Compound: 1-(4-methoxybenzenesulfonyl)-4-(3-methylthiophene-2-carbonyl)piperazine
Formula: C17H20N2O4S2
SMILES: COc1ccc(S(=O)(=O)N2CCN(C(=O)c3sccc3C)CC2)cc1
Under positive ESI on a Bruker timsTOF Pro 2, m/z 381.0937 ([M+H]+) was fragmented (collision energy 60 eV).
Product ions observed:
large, >30%: 125.0062
medium, 5-30%: 97.0110,127.0019
small, <5%: 77.0389
CCS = 186.3
